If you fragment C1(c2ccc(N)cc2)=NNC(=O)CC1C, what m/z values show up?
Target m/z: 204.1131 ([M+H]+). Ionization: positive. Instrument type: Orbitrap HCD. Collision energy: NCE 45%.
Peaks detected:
92.050 404 C6H6N+
94.065 383 C6H8N+
111.055 999 C5H7N2O+
119.061 929 C7H7N2+
120.081 910
132.081 446 C9H10N+
144.081 299 C10H10N+
145.076 438 C9H9N2+
146.097 565 C10H12N+
159.092 825 C10H11N2+
188.082 395 C10H10N3O+
204.114 786 C11H14N3O+
